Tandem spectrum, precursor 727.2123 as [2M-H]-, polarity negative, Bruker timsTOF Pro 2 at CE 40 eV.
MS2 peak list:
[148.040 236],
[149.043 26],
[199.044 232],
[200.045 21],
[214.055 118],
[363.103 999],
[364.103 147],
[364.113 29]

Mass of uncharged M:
364.1093
Key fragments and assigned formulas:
214.055 C9H12NO3S-, 199.044 C9H11O3S-, 148.040 C8H6NO2-
Suggest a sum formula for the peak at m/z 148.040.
C8H6NO2-
Elemental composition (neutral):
C17H20N2O5S
Annotated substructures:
carboxylic acid; methoxy; sulfonamide; benzene ring; pyridine
Which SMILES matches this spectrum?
c1c(C)c(OC)cc(C)c1S(=O)(=O)NC(Cc1ccncc1)C(=O)O
Identity:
2-(4-methoxy-2,5-dimethylbenzenesulfonamido)-3-(pyridin-4-yl)propanoic acid
